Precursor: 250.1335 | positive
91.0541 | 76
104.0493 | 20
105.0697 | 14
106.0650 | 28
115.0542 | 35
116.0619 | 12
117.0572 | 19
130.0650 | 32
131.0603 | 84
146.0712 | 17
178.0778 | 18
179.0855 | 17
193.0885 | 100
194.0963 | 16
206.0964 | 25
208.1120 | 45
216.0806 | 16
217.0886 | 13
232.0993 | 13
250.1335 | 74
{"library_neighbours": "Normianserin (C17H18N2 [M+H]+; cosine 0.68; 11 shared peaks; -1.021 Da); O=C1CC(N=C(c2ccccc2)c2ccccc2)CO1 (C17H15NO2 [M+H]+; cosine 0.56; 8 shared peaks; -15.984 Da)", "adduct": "[M+H]+", "neutral_mass": "249.1266", "formula": "C16H15N3", "fragments": "193.0885 C14H11N+, 131.0603 C8H7N2+, 91.0541 C7H7+", "diagnostic_ions": "91.0541 = benzyl/tropylium", "smiles": "c12ccccc1N1C(N)=NCC1c1ccccc1C2", "name": "epinastine", "instrument": "Orbitrap ID-X", "collision_energy": "NCE 60"}
